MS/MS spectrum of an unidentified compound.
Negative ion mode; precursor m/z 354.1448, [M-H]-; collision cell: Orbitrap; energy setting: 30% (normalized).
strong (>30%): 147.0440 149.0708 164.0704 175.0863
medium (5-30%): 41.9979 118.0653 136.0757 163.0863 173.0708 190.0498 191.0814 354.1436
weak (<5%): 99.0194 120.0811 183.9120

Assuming [M-H]-, what neutral mass results? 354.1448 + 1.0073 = 355.1521 Da.
Of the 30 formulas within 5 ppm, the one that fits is C19H21N3O4 (-3.2 ppm, RDBE 11).
Can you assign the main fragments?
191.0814 C10H11N2O2-, loss of C9H9NO2
175.0863 C10H11N2O-, loss of C9H9NO3
173.0708 C10H9N2O-, loss of C9H11NO3
164.0704 C9H10NO2-, loss of C10H10N2O2
149.0708 C8H9N2O-, loss of C11H11NO3
136.0757 C8H10NO-, loss of C11H10N2O3
118.0653 C8H8N-, loss of C11H12N2O4
Structural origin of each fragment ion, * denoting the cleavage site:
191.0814 *C(=O)Cn1nc2c(cc1=O)CCCC2
164.0704 *NC(Cc1ccccc1)C(=O)O
149.0708 *n1nc2c(cc1=O)CCCC2
118.0653 *NC(*)Cc1ccccc1
The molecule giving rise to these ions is C1CCCc2cc(=O)n(CC(=O)NC(Cc3ccccc3)C(=O)O)nc21 (C19H21N3O4).
